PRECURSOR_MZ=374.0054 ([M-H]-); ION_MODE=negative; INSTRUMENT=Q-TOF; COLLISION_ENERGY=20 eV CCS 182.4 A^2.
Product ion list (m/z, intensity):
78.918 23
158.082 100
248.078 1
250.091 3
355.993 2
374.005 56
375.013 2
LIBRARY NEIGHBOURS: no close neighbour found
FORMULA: C14H18BrNO4S
DIAGNOSTIC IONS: 78.918 = bromide
SMILES: C(=O)(O)CN(C(=O)C(C)c1ccc(Br)s1)C1CCOCC1
